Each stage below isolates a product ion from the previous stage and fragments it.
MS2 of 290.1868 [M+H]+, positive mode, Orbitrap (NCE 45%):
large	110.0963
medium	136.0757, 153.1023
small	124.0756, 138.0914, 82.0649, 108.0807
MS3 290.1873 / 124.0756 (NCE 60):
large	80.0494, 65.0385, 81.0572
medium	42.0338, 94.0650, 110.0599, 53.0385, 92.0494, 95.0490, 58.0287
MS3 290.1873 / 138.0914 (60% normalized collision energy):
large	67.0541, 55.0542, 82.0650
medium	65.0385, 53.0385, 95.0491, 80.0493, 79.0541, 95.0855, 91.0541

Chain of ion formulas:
C16H24N3O2+, minus C9H14N2O gives C7H10NO+
C16H24N3O2+, minus C8H12N2O gives C8H12NO+
{"formula": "C16H23N3O2", "smiles": "C1CC2NCCC2(C(=O)NCCc2ccnc(OC)c2)C1"}
